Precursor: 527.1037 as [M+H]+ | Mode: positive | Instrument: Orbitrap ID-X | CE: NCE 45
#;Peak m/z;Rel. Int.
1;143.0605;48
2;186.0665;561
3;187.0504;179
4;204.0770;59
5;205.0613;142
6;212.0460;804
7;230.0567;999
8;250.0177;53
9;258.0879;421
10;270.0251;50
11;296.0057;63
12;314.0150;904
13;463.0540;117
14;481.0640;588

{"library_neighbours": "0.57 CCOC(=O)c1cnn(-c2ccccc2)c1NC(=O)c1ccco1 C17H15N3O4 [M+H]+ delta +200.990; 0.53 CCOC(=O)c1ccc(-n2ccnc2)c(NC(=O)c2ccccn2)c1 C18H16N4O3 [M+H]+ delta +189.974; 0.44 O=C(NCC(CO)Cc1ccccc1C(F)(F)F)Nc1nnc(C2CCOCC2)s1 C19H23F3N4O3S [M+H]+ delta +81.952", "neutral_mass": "526.0968", "formula": "C24H17ClF2N6O4", "precursor_ion": "C24H18ClF2N6O4+", "fragments": "481.0640 C22H12ClF2N6O3+, 250.0177 C11H6ClFN3O+, 212.0460 C11H6N3O2+, 204.0770 C10H10N3O2+, 186.0665 C10H8N3O+, 143.0605 C9H7N2+", "name": "Mycro3", "smiles": "CCOC(=O)c1cnn(-c2ccccc2)c1NC(=O)c1cc2nc(-c3ccco3)cc(C(F)(F)Cl)n2n1"}
